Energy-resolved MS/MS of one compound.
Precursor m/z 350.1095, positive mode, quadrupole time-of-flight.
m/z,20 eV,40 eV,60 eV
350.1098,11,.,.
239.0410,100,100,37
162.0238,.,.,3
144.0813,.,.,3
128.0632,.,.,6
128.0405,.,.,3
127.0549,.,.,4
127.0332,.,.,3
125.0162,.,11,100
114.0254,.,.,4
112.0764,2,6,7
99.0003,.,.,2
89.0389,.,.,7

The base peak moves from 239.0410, C11H12ClN2S+, at the lowest energy to 125.0162, C5H5N2S+, at the highest.
Q: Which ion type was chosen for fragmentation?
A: [M+H]+
Q: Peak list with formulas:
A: 239.0410 C11H12ClN2S+; 125.0162 C5H5N2S+
Q: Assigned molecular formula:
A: C17H20ClN3OS
Q: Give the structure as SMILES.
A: Cc1nc(NC(=O)C2CCC(N)C2)sc1Cc1cccc(Cl)c1
